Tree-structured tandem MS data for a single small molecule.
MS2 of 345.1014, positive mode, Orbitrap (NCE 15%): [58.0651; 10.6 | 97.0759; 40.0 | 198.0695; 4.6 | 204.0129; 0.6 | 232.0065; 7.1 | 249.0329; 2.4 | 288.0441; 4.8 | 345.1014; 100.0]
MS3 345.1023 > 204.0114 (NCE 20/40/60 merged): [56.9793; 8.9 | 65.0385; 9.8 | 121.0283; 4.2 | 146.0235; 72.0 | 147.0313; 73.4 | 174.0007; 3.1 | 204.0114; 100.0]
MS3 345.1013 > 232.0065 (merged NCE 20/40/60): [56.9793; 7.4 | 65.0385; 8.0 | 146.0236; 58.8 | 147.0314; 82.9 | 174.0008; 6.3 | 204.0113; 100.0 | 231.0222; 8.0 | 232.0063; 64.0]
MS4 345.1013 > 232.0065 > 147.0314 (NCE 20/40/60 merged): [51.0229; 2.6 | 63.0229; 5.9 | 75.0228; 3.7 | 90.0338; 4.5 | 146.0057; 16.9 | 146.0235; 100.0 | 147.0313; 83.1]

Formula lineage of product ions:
C16H17N4O3S+ -(C6H11N3O)-> C10H6NO2S+
{"adduct": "[M+H]+", "formula": "C16H16N4O3S", "smiles": "CNC(C)Cc1noc(-c2cnc(-c3ccc4c(c3)OCO4)s2)n1"}
